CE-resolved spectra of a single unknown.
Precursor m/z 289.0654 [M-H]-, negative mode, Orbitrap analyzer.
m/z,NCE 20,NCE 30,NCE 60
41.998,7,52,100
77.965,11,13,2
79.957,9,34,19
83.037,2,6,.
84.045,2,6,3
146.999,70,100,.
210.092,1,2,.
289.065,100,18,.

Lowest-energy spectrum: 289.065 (C14H13N2O3S-) on top. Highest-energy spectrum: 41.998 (CNO-) on top.
1. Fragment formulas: 146.999 C4H5NO3S-; 79.957 O3S-; 77.965 NO2S-; 41.998 CNO-
2. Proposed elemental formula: C14H14N2O3S
3. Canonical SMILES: O=C(NS(=O)(=O)Cc1cccc2cccnc12)C1CC1
